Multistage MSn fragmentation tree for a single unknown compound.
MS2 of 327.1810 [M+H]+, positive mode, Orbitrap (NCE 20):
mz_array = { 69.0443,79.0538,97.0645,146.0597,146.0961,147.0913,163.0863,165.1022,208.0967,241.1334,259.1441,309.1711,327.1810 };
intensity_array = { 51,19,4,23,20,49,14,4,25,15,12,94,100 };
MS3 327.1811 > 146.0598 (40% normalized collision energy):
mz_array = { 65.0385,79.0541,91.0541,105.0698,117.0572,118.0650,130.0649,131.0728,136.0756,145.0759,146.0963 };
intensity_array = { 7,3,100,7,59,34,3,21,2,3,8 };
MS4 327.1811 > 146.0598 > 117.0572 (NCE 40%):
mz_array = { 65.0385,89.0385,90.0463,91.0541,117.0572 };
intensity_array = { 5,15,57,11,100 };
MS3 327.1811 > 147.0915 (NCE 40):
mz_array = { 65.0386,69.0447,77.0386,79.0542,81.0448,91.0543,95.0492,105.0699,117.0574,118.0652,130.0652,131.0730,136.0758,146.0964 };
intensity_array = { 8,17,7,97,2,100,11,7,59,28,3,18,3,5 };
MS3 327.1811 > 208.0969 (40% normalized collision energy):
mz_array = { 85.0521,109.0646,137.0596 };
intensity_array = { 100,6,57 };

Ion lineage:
C18H23N4O2+ -(C9H15N3O)-> C9H8NO+ -(CHO)-> C8H7N+
C18H23N4O2+ -(C9H12N2O2)-> C9H11N2+
formula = C18H22N4O2
smiles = c1(C(=O)NC2CC(Cn3cccn3)CC2O)ccnc2c1CCC2
